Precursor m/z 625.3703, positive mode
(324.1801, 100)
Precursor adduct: [2M+Na]+. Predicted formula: C16H23N5O. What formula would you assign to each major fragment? 324.1801 C16H23N5NaO+. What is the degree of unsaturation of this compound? 8. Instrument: Bruker timsTOF Pro 2. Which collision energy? 40 eV. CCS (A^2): 257.5.
